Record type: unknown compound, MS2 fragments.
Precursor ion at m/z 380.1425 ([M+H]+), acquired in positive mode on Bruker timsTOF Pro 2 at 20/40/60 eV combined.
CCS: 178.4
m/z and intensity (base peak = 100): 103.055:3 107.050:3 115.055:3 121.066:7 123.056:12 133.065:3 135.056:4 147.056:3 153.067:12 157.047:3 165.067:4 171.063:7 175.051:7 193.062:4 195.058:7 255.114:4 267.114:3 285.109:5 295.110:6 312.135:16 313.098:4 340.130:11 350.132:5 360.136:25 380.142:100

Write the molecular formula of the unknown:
C18H19F2N3O4
Structure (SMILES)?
O=C(Cn1cnc2c(c1=O)COCC2)NCCc1ccc(OC(F)F)cc1
